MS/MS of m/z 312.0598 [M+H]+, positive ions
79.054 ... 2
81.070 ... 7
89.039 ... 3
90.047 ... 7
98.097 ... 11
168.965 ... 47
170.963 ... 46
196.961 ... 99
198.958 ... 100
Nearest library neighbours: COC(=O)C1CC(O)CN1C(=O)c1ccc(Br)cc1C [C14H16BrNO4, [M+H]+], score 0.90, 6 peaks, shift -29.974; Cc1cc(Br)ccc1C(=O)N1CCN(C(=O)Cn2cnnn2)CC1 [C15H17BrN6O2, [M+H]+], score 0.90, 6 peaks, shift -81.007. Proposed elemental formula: C14H18BrNO2. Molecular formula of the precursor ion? C14H19BrNO2+. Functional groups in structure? amide, alcohol, benzene ring, pyrrolidine, aryl bromide. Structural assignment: Cc1cc(Br)cc(C(=O)N2CCCC2(C)CO)c1. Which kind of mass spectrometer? Bruker timsTOF Pro 2. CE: 40 eV. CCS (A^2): 166.4.
